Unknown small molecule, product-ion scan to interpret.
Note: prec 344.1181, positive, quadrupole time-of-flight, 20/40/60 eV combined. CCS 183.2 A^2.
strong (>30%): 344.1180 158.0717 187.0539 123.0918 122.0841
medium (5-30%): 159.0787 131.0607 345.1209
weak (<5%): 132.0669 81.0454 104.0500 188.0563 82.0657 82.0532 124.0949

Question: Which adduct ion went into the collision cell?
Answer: [M+H]+
Question: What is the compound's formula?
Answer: C16H17N5O2S
Question: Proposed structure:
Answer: O=S(=O)(Nc1ccc(-c2cn[nH]c2)cc1)c1cnc2n1CCCC2
